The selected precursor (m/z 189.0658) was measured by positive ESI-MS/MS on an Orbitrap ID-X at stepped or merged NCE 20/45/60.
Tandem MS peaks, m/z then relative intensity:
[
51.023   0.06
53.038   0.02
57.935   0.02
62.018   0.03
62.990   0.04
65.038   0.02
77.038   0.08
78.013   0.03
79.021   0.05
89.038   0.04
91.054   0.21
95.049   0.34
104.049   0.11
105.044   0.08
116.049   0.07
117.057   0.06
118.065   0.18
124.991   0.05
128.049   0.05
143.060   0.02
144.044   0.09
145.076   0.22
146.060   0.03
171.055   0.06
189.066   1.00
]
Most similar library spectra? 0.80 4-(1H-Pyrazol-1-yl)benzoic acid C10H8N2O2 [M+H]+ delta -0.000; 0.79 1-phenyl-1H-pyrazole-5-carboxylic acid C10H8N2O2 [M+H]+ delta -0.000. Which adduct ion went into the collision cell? [M+H]+. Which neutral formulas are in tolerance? C10H8N2O2 (-0.3 ppm), C7H12ClF3 (+3.0 ppm), C5H9ClN6 (+4.3 ppm). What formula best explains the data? C10H8N2O2. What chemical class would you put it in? Organoheterocyclic compounds / Azoles. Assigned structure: O=C(O)c1cnn(-c2ccccc2)c1.
